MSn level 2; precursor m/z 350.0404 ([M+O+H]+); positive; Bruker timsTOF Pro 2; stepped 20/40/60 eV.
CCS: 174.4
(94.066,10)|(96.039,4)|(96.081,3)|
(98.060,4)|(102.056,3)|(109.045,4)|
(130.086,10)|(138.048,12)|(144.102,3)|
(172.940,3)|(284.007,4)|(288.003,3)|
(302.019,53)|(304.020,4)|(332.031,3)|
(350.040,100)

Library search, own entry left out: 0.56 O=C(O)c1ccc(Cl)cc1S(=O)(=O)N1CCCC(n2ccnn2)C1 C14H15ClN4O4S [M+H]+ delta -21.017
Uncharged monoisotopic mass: 333.0376
Best-fit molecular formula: C13H17BrFNO3
Major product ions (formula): 302.019 C12H14BrFNO2+; 138.048 C8H7FO+; 130.086 C6H12NO2+
Write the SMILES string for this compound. OCC1CC(O)CN1CCOc1cc(F)cc(Br)c1
Name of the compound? (3S,5S)-1-[2-(3-bromo-5-fluorophenoxy)ethyl]-5-(hydroxymethyl)pyrrolidin-3-ol
